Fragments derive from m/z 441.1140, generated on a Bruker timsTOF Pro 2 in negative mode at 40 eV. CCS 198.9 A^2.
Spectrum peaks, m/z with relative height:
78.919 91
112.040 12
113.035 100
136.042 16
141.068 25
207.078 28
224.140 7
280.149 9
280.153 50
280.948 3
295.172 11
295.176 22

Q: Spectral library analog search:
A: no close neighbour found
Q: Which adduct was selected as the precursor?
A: [M-H]-
Q: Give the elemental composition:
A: C18H27BrN4O4
Q: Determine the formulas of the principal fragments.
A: 207.078 C10H11N2O3-; 113.035 C4H5N2O2-; 78.919 Br-
Q: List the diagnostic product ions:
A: 78.919 = bromide
Q: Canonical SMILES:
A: CC(NC(=O)CN(C)C(=O)c1ccc(Br)o1)C(=O)NCCN1CCCCC1
